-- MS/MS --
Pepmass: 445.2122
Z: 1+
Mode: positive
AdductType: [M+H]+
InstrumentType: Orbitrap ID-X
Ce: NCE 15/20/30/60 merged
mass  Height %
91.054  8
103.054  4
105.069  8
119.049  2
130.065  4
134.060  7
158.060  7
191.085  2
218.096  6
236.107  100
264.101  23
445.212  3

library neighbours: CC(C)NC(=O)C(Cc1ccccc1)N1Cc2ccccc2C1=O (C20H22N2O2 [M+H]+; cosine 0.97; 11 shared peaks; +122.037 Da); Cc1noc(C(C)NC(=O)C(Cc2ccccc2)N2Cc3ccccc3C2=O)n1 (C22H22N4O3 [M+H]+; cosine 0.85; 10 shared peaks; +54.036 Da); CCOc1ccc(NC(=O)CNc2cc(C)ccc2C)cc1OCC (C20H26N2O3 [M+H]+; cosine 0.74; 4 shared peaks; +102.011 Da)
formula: C27H28N2O4
fragments: 264.101 C17H14NO2+; 236.107 C16H14NO+; 158.060 C10H8NO+; 105.069 C8H9+; 91.054 C7H7+
smiles: c1ccc2c(c1)C(=O)N(C(Cc1ccccc1)C(=O)NCCc1ccc(OC)c(OC)c1)C2
